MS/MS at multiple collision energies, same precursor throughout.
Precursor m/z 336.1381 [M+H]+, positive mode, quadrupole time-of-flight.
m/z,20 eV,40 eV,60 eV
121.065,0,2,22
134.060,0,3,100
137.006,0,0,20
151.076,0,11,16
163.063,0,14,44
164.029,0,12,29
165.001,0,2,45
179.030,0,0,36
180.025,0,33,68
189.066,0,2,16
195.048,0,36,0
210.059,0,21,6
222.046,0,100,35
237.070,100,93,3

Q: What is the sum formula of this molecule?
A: C16H21N3O3S
Q: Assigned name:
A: 3-tert-butyl-1-[4-(2,4-dimethoxyphenyl)-1,3-thiazol-2-yl]urea
Q: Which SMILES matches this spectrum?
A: COc1ccc(-c2csc(NC(=O)NC(C)(C)C)n2)c(OC)c1
